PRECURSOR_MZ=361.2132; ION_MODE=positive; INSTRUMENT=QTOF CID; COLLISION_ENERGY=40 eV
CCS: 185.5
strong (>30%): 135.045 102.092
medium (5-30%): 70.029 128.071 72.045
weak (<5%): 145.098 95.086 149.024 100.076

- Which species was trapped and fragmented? [M+H]+
- What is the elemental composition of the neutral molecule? C20H28N2O4
- Compound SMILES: CC1COCCN1C(=O)NCC1(c2ccc3c(c2)OCO3)CCCCC1
